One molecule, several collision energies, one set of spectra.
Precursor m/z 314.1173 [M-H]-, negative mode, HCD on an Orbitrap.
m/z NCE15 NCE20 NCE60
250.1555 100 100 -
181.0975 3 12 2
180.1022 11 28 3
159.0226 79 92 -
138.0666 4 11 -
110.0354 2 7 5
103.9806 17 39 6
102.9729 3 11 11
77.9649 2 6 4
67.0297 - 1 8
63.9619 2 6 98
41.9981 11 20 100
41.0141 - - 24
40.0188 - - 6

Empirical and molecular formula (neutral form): C13H21N3O4S. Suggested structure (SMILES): CC1CCC(O)(c2nc(CS(=O)(=O)NC3CC3)no2)CC1.
